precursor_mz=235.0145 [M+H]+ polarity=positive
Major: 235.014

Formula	C8H5F3N2OS
Precursor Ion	C8H6F3N2OS+
Rdbe	6
Instrument	Orbitrap ID-X
Collision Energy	NCE 20%
